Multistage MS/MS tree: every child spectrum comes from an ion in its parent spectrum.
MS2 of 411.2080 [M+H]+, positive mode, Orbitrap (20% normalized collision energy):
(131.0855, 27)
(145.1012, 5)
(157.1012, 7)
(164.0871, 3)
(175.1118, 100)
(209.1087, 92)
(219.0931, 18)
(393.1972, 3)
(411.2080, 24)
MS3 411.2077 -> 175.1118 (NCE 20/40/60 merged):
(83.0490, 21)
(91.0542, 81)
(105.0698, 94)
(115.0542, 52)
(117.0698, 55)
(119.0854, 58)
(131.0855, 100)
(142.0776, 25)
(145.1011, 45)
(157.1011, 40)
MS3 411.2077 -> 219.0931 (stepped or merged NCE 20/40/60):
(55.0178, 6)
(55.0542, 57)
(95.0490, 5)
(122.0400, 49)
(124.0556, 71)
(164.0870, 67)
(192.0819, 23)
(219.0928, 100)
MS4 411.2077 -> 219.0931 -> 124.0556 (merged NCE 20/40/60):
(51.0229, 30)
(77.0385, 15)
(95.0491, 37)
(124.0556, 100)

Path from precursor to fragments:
C24H28FN2O3+ -(C12H13FN2O2)-> C12H15O+
C24H28FN2O3+ -(C12H16O2)-> C12H12FN2O+ -(C5H5NO)-> C7H7FN+
FORMULA	C24H27FN2O3
SMILES	Cc1ccccc1C1(C(=O)NC2CCCN(c3ccccc3F)C2=O)CCOCC1
